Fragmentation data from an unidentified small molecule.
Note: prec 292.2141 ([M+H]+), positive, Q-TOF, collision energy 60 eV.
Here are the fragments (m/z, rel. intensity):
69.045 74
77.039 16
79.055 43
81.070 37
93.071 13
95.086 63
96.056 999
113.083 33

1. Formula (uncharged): C15H25N5O
2. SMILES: C(=O)(NCc1ncn(C)n1)NCC1CC1C1CCCCC1
